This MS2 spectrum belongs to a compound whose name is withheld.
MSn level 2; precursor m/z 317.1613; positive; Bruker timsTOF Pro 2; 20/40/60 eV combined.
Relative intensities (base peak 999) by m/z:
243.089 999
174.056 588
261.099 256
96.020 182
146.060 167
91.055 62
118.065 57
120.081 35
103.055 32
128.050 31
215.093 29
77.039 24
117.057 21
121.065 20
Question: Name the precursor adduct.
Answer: [M+H]+
Question: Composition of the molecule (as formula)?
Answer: C16H20N4O3
Question: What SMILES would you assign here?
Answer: c1(NC(=O)c2ncn(C(C)(C)C)n2)cc(C(=O)O)c(C)cc1C
Question: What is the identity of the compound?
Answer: 5-(1-tert-butyl-1H-1,2,4-triazole-3-amido)-2,4-dimethylbenzoic acid
